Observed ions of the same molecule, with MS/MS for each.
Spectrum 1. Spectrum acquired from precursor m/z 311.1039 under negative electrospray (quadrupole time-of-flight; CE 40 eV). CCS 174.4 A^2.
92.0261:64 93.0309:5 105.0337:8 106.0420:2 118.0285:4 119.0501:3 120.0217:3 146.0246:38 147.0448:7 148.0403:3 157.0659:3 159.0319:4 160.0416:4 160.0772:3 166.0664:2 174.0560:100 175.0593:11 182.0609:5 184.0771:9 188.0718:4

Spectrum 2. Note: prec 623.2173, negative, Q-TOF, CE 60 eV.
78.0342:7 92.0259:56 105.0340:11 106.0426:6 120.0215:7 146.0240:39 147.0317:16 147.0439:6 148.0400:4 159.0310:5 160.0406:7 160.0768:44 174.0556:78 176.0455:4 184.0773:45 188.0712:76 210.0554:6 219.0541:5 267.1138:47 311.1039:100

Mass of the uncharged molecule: 312.1112 from 311.1039 as [M-H]-, 312.1123 from 623.2173 as [2M-H]-.
- Determine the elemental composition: C17H16N2O4
- Interpreted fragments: from the [M-H]- precursor, 184.0771 C12H10NO-, 174.0560 C10H8NO2-, 146.0246 C8H4NO2-, 105.0337 C7H5O-, 92.0261 C6H4O-
- Propose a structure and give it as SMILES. O=C(NC1(C(=O)O)CC1)c1cccc(OCc2cccnc2)c1
- Chemical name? 1-{3-[(pyridin-3-yl)methoxy]benzamido}cyclopropane-1-carboxylic acid
